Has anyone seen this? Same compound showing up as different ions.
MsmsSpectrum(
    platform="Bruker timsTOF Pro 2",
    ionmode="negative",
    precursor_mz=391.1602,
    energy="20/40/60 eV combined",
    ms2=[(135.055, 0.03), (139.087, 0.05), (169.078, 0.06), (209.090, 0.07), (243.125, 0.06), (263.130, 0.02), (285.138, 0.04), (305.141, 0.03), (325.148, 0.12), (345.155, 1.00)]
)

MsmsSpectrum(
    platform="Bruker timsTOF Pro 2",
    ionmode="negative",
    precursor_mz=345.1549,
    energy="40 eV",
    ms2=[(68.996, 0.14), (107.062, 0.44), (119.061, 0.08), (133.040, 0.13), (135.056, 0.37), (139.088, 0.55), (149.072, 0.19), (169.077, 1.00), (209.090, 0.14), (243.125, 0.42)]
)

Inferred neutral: 346.1620 from 391.1602 as [M+HCOO]-, 346.1622 from 345.1549 as [M-H]-
formula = C15H21F3N4O2
fragments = from the [M-H]- precursor, 243.125 C13H15N4O-, 209.090 C8H12F3N2O-, 149.072 C8H9N2O-, 139.088 C7H11N2O-, 135.056 C7H7N2O-
smiles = CC(=O)NC1CCC(C(F)(F)F)N(C(=O)CCc2ccnn2C)C1
